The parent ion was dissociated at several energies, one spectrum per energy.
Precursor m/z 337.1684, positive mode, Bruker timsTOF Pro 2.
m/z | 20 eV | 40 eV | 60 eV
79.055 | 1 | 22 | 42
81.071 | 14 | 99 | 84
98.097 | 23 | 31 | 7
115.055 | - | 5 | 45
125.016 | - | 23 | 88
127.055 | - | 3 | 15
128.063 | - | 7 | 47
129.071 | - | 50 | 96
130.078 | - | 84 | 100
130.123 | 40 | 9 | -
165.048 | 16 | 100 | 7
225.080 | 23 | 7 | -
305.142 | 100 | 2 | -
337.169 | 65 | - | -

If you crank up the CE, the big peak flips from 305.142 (C17H22ClN2O+) to 130.078 (C10H10+).
Adduct: [M+H]+
Fragments: 305.142 C17H22ClN2O+; 225.080 C11H14ClN2O+; 165.048 C10H10Cl+; 130.123 C7H16NO+; 130.078 C10H10+; 129.071 C10H9+; 128.063 C10H8+; 127.055 C10H7+
Formula: C18H25ClN2O2
Smiles: COC1CCC(NC(=O)NC2CC(c3ccc(Cl)cc3)C2)CC1
